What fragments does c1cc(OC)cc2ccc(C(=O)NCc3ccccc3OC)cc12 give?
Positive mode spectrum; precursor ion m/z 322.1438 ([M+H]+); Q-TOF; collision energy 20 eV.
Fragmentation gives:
91.0542 8 C7H7+
93.0699 3 C7H9+
121.0651 95 C8H9O+
185.0602 100 C12H9O2+
322.1428 5 C20H20NO3+
Collision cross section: 180.0
